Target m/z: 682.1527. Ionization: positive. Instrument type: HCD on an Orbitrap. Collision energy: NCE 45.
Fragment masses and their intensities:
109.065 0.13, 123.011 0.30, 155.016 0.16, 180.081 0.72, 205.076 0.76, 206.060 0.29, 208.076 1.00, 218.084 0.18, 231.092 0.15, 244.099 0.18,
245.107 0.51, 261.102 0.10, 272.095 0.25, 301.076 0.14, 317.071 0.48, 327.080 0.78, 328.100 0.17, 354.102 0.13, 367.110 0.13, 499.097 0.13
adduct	[M]+
formula	C32H32N3O10S2+
smiles	Cc1ccc(S(=O)(=O)N(CCCC(=O)ON2C(=O)CCC2=O)C(=O)c2c3ccccc3[n+](CCCS(=O)(=O)O)c3ccccc23)cc1
